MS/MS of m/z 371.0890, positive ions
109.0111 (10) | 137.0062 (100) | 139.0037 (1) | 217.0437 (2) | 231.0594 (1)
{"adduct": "[M+H]+", "neutral_mass": "370.0810", "formula": "C19H18N2O2S2", "precursor_ion": "C19H19N2O2S2+", "smiles": "O=c1[nH]c(C2CSc3ccccc3O2)nc2sc3c(c12)CCCCC3", "name": "5-(2,3-dihydro-1,4-benzoxathiin-2-yl)-8-thia-4,6-diazatricyclo[7.5.0.0,2,7]tetradeca-1(9),2(7),5-trien-3-one", "instrument": "Bruker timsTOF Pro 2", "collision_energy": "60 eV", "ccs": "182.5"}
